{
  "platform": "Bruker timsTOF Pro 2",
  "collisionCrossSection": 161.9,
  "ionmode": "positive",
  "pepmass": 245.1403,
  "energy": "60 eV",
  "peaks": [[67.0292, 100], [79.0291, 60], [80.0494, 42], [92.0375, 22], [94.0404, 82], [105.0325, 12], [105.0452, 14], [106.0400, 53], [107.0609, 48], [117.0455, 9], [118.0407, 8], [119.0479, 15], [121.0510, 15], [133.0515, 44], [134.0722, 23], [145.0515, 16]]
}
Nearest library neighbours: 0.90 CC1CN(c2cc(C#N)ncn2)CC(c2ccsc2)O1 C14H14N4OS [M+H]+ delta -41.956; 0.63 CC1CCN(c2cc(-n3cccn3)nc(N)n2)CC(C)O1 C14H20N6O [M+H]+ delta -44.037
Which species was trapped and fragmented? [M+H]+
Give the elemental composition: C13H16N4O
Major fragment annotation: 133.0515 C6H5N4+, 106.0400 C5H4N3+, 94.0404 C4H4N3+, 80.0494 C5H6N+, 79.0291 C4H3N2+
SMILES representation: CC1CN(c2cc(C#N)ncn2)CC(C2CC2)O1
